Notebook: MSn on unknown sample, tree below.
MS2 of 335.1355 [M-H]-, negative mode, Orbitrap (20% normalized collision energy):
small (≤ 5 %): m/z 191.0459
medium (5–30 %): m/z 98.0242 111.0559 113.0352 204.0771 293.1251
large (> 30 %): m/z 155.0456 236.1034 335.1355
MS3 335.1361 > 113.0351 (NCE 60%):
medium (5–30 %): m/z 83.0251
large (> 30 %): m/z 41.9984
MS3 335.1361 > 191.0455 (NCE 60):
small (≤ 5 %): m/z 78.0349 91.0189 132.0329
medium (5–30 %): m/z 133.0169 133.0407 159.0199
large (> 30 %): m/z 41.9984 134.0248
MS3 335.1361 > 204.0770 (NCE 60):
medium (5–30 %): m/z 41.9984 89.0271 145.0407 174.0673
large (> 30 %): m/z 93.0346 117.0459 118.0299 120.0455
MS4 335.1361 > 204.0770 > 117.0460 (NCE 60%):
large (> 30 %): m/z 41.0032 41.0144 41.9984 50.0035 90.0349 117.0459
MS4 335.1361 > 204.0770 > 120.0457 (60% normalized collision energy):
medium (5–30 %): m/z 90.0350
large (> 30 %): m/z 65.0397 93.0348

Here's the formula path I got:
C15H19N4O5- -(C11H14N2O3)-> C4H5N2O2-
C15H19N4O5- -(C6H12N2O2)-> C9H7N2O3-
C15H19N4O5- -(C5H9NO3)-> C10H10N3O2- -(C3H5NO2)-> C7H5N2-
C15H19N4O5- -(C5H9NO3)-> C10H10N3O2- -(C3H4N2O)-> C7H6NO-
{"formula": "C15H20N4O5", "smiles": "CNC(=O)c1ccc(OC)c(NC(=O)CNC(=O)CNC(C)=O)c1"}
